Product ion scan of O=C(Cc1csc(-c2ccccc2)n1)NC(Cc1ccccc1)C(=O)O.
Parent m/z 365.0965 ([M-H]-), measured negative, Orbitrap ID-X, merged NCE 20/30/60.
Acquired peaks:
MZ	Int. %	ion
365.0945	8	C20H17N2O3S-
164.0703	100	C9H10NO2-
147.0440	30	C9H7O2-
72.0084	13	C2H2NO2-
